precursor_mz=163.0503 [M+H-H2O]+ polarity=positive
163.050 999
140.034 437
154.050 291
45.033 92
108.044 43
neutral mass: 180.0535
candidate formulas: C8H8N2O3 (+0.5 ppm), C6H10F2N2S (+1.7 ppm)
formula: C8H8N2O3
groups: carboxylic acid, amide, pyridine
smiles: CNC(=O)c1ccc(C(=O)O)cn1
instrument: Orbitrap ID-X
collision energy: NCE 20
